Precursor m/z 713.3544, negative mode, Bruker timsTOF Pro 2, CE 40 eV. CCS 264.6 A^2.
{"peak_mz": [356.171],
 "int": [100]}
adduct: [2M-H]-
neutral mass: 357.1801
formula: C18H23N5O3
precursor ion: C36H45N10O6-
fragments: 356.171 C18H22N5O3-
